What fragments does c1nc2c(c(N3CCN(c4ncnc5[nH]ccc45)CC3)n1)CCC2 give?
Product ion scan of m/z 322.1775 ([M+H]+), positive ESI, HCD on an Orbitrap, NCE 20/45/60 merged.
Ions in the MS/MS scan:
70.0649	3	C4H8N+
118.0398	5	C6H4N3+
136.0504	3
161.0821	19	C8H9N4+
162.1025	25	C9H12N3+
172.0744	2	C9H8N4+
187.0979	90	C10H11N4+
188.1183	3	C11H14N3+
322.1774	100	C17H20N7+
